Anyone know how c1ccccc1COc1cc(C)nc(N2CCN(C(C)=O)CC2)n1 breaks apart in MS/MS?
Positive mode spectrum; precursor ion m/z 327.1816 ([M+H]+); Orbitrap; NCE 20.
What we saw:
strong (>30%): 91.0541 [C7H7+] 327.1818 [C18H23N4O2+]
medium (5-30%): 235.1193 [C11H15N4O2+] 285.1717 [C16H21N4O+]
